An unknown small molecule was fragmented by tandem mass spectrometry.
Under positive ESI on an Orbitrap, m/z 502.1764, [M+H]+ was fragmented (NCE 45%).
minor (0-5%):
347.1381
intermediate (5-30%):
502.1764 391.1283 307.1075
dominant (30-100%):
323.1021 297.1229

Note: [M+H]+ assumed; M = 502.1764 - 1.0073 = 501.1691 Da.
Of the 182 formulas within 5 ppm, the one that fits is C28H24FN3O5 (-1.7 ppm, RDBE 18).
Fragment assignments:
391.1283 C22H19N2O5+, loss of C6H6FN
347.1381 C21H19N2O3+, loss of C7H6FNO2
323.1021 C18H15N2O4+, loss of C10H10FNO
307.1075 C18H15N2O3+, loss of C10H10FNO2
297.1229 C17H17N2O3+, loss of C11H8FNO2
Product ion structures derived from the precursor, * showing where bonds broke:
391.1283 *C(=O)C1(C(=O)Nc2ccc(Oc3ccnc4cc(OC)c(OC)cc34)cc2)CC1
323.1021 *C(=O)Nc1ccc(Oc2ccnc3cc(OC)c(OC)cc23)cc1
297.1229 *Nc1ccc(Oc2ccnc3cc(OC)c(OC)cc23)cc1
Final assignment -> Cabozantinib, C28H24FN3O5, COc1cc2nccc(Oc3ccc(NC(=O)C4(C(=O)Nc5ccc(F)cc5)CC4)cc3)c2cc1OC
What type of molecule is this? Ethers
